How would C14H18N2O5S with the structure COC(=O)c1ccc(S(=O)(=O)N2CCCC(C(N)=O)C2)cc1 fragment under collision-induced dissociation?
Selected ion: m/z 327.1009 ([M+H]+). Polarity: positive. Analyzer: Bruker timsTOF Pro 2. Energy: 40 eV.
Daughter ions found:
135.045 [999] [C8H7O2+] 163.051 [387] 199.007 [386] [C8H7O4S+] 103.018 [244] [C7H3O+] 282.077 [58] [C13H16NO4S+] 77.040 [40] [C6H5+]
83.073 [31] [C5H9N+] 150.056 [27]
CCS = 173.4
